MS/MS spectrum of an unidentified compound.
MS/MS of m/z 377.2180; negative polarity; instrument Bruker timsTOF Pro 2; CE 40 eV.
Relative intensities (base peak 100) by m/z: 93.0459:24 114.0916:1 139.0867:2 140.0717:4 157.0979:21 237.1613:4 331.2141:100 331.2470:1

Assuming [M+HCOO]-, what neutral mass results? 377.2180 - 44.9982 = 332.2198 Da.
Candidates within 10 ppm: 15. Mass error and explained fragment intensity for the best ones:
C14H24N10 +3.8 ppm, 99%
C18H28N4O2 -4.3 ppm, 99%
C11H28N10S -6.4 ppm, 100%
Tie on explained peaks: C18H28N4O2 vs C11H28N10S. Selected C18H28N4O2 at -4.3 ppm, RDBE 7.
Annotated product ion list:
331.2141 C18H27N4O2-, loss of formic acid from the adduct (CH2O2)
237.1613 C13H21N2O2-, loss of C6H8N2O2
157.0979 C7H13N2O2-, loss of C12H16N2O2
140.0717 C7H10NO2-, loss of C12H19N3O2
93.0459 C5H5N2-, loss of C14H24N2O4
Here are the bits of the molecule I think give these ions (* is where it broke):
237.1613 *C1CCC(NC(=O)CNC(=O)C(C)(C)C)CC1
157.0979 *NC(=O)CNC(=O)C(C)(C)C
140.0717 *C(=O)CNC(=O)C(C)(C)C
93.0459 *Nc1ccccn1
The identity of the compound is CC(C)(C)C(=O)NCC(=O)NC1CCC(Nc2ccccn2)CC1, formula C18H28N4O2.
